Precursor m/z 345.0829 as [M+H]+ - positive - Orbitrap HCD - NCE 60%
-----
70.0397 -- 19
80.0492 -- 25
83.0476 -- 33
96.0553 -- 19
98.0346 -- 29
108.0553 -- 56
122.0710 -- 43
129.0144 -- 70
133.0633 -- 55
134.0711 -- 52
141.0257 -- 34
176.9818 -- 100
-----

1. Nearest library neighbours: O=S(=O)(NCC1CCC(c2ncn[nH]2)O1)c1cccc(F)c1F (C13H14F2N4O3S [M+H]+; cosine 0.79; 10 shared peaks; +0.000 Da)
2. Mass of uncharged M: 344.0755
3. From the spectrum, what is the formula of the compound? C13H14F2N4O3S
4. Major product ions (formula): 176.9818 C6H3F2O2S+, 134.0711 C7H8N3+, 133.0633 C7H7N3+, 122.0710 C6H8N3+, 108.0553 C5H6N3+, 98.0346 C3H4N3O+, 83.0476 C3H5N3+, 80.0492 C5H6N+
5. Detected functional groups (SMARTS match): sulfonamide; benzene ring; aryl fluoride
6. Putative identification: 2,4-difluoro-N-{[(2R,5S)-5-(1H-1,2,4-triazol-5-yl)oxolan-2-yl]methyl}benzene-1-sulfonamide
7. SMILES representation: O=S(=O)(NCC1CCC(c2ncn[nH]2)O1)c1ccc(F)cc1F
